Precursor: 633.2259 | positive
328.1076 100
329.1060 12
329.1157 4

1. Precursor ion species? [2M+Na]+
2. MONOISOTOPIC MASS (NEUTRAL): 305.1176
3. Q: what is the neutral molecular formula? C15H16FN3O3
4. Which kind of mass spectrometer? Bruker timsTOF Pro 2
5. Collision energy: 40 eV
6. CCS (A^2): 239.9
